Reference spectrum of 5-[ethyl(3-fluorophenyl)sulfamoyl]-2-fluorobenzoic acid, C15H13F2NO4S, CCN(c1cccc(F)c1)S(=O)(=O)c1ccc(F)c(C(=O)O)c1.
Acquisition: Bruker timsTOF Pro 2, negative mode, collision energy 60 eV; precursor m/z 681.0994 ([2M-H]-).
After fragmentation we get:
intense, above 30% of base peak:
138.0727 [C8H9FN-] 157.9842 [C6H3FO2S-]
moderate, 5-30%:
94.0217 [C6H3F-] 202.0327 232.0933 296.0559 [C14H12F2NO2S-]
Collision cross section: 236.3
